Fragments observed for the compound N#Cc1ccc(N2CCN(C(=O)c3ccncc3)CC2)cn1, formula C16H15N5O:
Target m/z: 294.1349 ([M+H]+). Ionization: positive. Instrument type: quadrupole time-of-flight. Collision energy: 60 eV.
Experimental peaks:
strong (>30%): 79.043 [C5H5N+] 80.051 [C5H6N+] 94.066 103.030 [C6H3N2+] 78.035 [C5H4N+]
medium (5-30%): 93.058 130.041 [C7H4N3+] 121.077 [C7H9N2+]
